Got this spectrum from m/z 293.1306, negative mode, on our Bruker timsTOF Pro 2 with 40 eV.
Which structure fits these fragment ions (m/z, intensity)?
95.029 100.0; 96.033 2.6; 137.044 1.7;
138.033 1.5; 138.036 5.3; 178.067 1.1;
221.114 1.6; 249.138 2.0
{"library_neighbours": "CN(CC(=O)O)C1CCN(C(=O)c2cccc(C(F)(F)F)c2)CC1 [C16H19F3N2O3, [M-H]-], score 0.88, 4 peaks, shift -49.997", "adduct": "[M-H]-", "neutral_mass": "294.1380", "candidate_formulas": "C15H19FN2O3 (-0.3 ppm), C13H21F3N2S (+0.4 ppm), C8H19FN8OS (-2.7 ppm); 24 CHNOPSFCl formulas within 10 ppm", "formula": "C15H19FN2O3", "fragments": "138.036 C7H5FNO-, 95.029 C6H4F-", "rdbe": "7", "smiles": "CC(C(=O)O)N1CCCN(C(=O)c2ccc(F)cc2)CC1"}
